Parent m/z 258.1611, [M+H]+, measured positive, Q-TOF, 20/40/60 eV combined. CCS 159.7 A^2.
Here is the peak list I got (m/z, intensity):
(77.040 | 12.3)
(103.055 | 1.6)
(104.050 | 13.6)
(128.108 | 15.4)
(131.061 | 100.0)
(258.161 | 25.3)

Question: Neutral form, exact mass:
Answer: 257.1528
Question: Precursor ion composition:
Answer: C15H20N3O+
Question: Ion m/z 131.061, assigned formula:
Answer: C8H7N2+
Question: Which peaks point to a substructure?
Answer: 77.040 = phenyl
Question: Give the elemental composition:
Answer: C15H19N3O
Question: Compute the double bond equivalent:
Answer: 8
Question: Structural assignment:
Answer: c1ccc2c(CN3CCOCC3C3CC3)n[nH]c2c1
